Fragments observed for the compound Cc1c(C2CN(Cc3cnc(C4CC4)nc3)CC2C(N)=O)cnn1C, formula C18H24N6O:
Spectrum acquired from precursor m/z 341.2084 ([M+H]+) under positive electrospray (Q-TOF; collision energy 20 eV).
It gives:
133.077 22 C8H9N2+
135.092 100 C8H11N2+
162.103 3 C9H12N3+
207.125 17 C10H15N4O+
324.182 3 C18H22N5O+
341.209 52 C18H25N6O+
Ion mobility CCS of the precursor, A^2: 189.9
